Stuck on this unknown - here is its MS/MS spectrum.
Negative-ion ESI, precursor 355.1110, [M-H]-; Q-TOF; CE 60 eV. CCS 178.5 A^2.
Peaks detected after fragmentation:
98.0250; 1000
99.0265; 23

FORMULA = C16H18F2N2O5
SMILES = COc1cc(CNC(=O)CCN2C(=O)CCC2=O)ccc1OC(F)F
NAME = N-{[4-(difluoromethoxy)-3-methoxyphenyl]methyl}-3-(2,5-dioxopyrrolidin-1-yl)propanamide
